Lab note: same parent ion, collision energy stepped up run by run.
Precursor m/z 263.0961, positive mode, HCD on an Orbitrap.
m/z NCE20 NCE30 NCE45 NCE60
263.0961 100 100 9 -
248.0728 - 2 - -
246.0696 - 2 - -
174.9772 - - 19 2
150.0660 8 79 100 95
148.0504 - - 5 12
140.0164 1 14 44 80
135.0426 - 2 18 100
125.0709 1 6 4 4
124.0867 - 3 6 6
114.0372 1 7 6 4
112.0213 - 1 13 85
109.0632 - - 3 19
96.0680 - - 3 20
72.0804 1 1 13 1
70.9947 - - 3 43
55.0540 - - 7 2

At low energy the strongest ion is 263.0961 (C12H15N4OS+), but at high energy 135.0426 (C6H5N3O+) outgrows it.
1. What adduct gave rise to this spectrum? [M+H]+
2. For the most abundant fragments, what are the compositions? 150.0660 C7H8N3O+, 148.0504 C7H6N3O+, 140.0164 C6H6NOS+, 135.0426 C6H5N3O+, 112.0213 C5H6NS+, 109.0632 C5H7N3+
3. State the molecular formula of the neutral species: C12H14N4OS
4. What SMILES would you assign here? CNc1ccc(NC(=O)c2sc(C)nc2C)cn1
